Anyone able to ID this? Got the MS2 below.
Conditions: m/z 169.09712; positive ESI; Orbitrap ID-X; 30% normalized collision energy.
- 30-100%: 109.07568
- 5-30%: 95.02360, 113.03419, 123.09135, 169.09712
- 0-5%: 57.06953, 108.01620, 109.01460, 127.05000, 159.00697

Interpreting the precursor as [M+H]+ gives M = 169.09712 - 1.0073, i.e. 168.0898 Da.
Restricting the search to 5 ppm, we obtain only C8H12N2O2 (deviation -0.2 ppm, RDBE 4).
Explained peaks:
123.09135 C7H11N2+, loss of formic acid (or H2O + CO) (CH2O2)
113.03419 C4H5N2O2+, loss of butene (C4H8)
109.07568 C6H9N2+, loss of C2H4O2
95.02360 C4H3N2O+, loss of C4H10O
57.06953 C4H9+, loss of C4H4N2O2; butyl cation
What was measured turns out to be CC(C)(C)c1[nH]ncc1C(=O)O, i.e. C8H12N2O2.
